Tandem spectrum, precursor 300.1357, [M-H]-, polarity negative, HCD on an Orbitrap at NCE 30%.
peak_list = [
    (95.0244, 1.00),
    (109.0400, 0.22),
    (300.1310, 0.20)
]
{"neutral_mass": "301.1426", "formula": "C16H19N3O3", "precursor_ion": "C16H18N3O3-", "name": "2-METHOXY-N-[(4-PROPOXYPHENYL)METHYL]PYRIMIDINE-5-CARBOXAMIDE", "smiles": "CCCOc1ccc(CNC(=O)c2cnc(OC)nc2)cc1"}
